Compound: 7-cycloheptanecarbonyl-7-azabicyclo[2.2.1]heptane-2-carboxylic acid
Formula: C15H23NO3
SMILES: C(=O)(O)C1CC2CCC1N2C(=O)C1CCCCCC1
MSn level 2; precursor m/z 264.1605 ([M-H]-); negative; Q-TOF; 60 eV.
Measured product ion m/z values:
high, 30-100%: 140.072 [C7H10NO2-] 166.124 [C10H16NO-]
mid, 5-30%: 122.061 [C7H8NO-] 123.082 [C8H11O-] 139.114 140.108 [C8H14NO-]
low, 0-5%: 71.014 [C3H3O2-]
Ion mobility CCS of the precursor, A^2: 167.2
